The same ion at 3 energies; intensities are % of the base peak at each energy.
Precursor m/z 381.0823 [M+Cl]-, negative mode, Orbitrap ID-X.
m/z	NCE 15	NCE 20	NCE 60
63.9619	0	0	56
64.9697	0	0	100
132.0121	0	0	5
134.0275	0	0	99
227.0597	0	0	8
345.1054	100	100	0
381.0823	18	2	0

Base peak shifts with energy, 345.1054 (C13H21N4O3S2-) first, then 64.9697 (HO2S-) at the top of the ramp.
FRAGMENTS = 345.1054 C13H21N4O3S2-; 134.0275 C4H8NO2S-; 64.9697 HO2S-; 63.9619 O2S-
FORMULA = C13H22N4O3S2
SMILES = CSCC(C)(O)CNc1ccc(S(=O)(=O)NCC2CC2)nn1
